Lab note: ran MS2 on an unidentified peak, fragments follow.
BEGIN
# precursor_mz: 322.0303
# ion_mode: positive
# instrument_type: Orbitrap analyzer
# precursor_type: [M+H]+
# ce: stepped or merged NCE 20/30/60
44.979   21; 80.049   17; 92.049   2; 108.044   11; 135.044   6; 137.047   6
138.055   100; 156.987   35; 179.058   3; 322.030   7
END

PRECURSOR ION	C15H13ClNO3S+
FORMULA	C15H12ClNO3S
RDBE	10
SMILES	O=C(CSc1ccc(Cl)cc1)Nc1ccc2c(c1)OCO2
